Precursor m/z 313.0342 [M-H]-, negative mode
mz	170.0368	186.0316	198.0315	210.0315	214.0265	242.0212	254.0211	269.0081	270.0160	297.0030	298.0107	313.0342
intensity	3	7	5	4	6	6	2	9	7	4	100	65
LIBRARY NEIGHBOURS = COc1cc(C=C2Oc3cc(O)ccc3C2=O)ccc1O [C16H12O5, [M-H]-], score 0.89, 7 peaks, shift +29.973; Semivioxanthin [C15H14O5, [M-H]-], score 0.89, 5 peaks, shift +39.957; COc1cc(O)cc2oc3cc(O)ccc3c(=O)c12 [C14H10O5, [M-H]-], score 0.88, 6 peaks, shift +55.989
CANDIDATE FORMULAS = C12H18Cl2FO2P (+3.0 ppm), C16H10O7 (-3.7 ppm), C6H14ClF3N4O3S (-4.0 ppm); 45 CHNOPSFCl formulas within 5 ppm
FORMULA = C16H10O7
CLASS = Phenylpropanoids and polyketides > Isoflavonoids > Coumestans
NP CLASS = Shikimates and Phenylpropanoids / Isoflavonoids / Coumestan
NAME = Wedelolactone
SMILES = c1c(OC)cc2oc(=O)c3c4cc(O)c(O)cc4oc3c2c1O
INSTRUMENT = Orbitrap ID-X
COLLISION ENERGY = NCE 20/30/60 merged
